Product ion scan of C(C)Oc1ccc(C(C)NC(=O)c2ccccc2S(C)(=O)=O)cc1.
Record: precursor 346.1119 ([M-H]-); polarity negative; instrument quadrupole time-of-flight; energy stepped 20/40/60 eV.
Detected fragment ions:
strong (above 30% of base peak): 155.017 [C7H7O2S-]
medium (5-30%): 63.963 [O2S-], 78.986 [CH3O2S-]
weak (below 5%): 346.113 [C18H20NO4S-]
Collision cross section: 187.6
